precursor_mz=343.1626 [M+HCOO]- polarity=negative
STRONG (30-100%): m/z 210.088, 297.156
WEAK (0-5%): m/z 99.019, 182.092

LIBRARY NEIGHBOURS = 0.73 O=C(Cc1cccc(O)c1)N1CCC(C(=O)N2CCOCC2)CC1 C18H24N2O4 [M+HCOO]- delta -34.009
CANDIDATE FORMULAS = C13H22N4O4 (+1.0 ppm), C10H23FN4O5 (-2.9 ppm), C11H19FN8O (-7.3 ppm), C13H22F4N2O (-8.1 ppm), C13H23ClN6 (-9.6 ppm); 20 CHNOPSFCl formulas within 10 ppm
FORMULA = C13H22N4O4
NEUTRAL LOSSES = CH2O2 (formic acid from the adduct) to 297.156
SMILES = CC1NC(=O)CCC1NC(=O)NCC(=O)N1CCOCC1
INSTRUMENT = Bruker timsTOF Pro 2
COLLISION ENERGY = 20/40/60 eV combined
CCS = 190.5
